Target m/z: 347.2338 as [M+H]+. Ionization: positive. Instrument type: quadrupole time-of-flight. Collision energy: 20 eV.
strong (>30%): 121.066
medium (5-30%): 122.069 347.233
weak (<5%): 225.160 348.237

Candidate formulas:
C20H30N2O3 (+2.5 ppm), C19H35ClO3 (-2.7 ppm), C17H34N2O3S (-7.2 ppm), C15H28F2N6O (-7.9 ppm); 20 CHNOPSFCl formulas within 10 ppm
Which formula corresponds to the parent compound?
C20H30N2O3
What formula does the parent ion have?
C20H31N2O3+
Major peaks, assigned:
225.160 C12H21N2O2+; 121.066 C8H9O+
Rings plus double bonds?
7
Inferred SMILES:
COc1ccc(CN2CCCN(C(=O)C3CCOC(C)C3)CC2)cc1
